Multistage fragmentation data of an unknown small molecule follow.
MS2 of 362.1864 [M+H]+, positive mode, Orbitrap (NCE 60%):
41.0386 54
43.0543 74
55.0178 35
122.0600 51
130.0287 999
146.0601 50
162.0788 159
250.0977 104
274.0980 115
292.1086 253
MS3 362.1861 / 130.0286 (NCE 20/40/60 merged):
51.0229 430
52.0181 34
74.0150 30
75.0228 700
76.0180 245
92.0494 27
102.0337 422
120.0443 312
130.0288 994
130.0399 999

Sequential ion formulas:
C22H24N3O2+, minus C14H20N2O gives C8H4NO+
Elemental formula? C22H23N3O2. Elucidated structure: CC(C)CCN1C(=O)CCc2cc(NC(=O)c3ccc(C#N)cc3)ccc21.
